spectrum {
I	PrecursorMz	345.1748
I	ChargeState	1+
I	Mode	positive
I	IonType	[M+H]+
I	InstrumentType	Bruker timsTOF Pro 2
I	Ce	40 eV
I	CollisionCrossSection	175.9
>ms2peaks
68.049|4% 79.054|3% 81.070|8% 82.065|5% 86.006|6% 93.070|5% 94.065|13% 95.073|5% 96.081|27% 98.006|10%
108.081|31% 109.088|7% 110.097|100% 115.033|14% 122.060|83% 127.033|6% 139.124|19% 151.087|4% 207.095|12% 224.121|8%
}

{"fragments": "139.124 C8H15N2+, 122.060 C7H8NO+, 110.097 C7H12N+, 108.081 C7H10N+, 96.081 C6H10N+", "formula": "C18H24N4OS", "smiles": "s1ccnc1CN(Cc1nc(C)ccc1O)C1CC12CCNCC2"}
